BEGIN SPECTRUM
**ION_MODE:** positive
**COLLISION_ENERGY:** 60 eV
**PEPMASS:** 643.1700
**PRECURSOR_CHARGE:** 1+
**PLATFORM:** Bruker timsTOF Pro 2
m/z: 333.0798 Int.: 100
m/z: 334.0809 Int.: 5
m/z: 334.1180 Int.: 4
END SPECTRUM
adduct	[2M+Na]+
formula	C13H15FN4O2S
